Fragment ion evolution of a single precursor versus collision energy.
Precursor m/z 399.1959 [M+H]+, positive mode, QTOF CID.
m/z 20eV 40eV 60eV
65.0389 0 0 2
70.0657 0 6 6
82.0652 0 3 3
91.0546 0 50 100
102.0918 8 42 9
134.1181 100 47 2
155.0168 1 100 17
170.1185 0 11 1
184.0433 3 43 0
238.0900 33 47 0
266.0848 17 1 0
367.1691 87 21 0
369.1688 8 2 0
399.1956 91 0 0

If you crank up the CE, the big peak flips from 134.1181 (C6H16NO2+) to 91.0546 (C7H7+).
{"fragments": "367.1691 C18H27N2O4S+, 266.0848 C13H16NO3S+, 238.0900 C12H16NO2S+, 184.0433 C8H10NO2S+, 170.1185 C9H16NO2+, 155.0168 C7H7O2S+, 134.1181 C6H16NO2+, 102.0918 C5H12NO+", "formula": "C19H30N2O5S", "smiles": "c1cc(C)ccc1S(=O)(=O)N1CCCC(C(=O)N(CCOC)CCOC)C1", "name": "N,N-bis(2-methoxyethyl)-1-(4-methylbenzenesulfonyl)piperidine-3-carboxamide"}
